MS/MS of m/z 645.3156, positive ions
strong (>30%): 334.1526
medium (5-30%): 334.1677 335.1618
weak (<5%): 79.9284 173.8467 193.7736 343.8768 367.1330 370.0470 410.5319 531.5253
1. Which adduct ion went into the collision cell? [2M+Na]+
2. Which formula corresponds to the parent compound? C18H21N3O2
3. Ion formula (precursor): C36H42N6NaO4+
4. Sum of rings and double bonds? 10
5. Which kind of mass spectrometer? Bruker timsTOF Pro 2
6. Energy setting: 40 eV
7. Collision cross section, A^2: 252.3
